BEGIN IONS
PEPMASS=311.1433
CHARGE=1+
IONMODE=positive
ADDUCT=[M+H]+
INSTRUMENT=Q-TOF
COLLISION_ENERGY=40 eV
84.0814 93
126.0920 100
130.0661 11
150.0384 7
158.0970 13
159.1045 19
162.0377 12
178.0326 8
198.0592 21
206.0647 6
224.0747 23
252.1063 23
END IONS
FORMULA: C15H22N2O3S
NAME: N-{1-[2-(ethanesulfonyl)phenyl]piperidin-3-yl}acetamide
SMILES: CCS(=O)(=O)c1ccccc1N1CCCC(NC(C)=O)C1
